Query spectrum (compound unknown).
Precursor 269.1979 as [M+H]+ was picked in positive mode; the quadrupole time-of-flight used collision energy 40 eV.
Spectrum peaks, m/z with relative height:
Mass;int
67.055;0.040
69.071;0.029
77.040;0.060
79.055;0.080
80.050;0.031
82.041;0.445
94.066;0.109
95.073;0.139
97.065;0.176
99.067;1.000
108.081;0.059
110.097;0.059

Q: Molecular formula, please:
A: C13H24N4O2
Q: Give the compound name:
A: (4-{[(1-tert-butyl-1H-1,2,3-triazol-4-yl)methyl]amino}oxan-4-yl)methanol
Q: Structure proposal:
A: CC(C)(C)n1cc(CNC2(CO)CCOCC2)nn1
